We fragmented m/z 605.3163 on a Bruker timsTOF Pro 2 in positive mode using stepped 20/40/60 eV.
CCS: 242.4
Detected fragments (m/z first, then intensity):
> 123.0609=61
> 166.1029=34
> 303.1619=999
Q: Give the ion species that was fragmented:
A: [2M+H]+
Q: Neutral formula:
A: C16H19FN4O
Q: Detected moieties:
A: amide; benzene ring; aryl fluoride
Q: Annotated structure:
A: Cc1ccc(F)cc1CN(C)C(=O)C1CCc2nncn2C1
